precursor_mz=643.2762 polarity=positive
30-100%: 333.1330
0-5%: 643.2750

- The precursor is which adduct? [2M+Na]+
- MolecularFormula: C17H18N4O2
- State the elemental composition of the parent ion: C34H36N8NaO4+
- Which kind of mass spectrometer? Bruker timsTOF Pro 2
- Which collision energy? 20 eV
- Collision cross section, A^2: 267.4
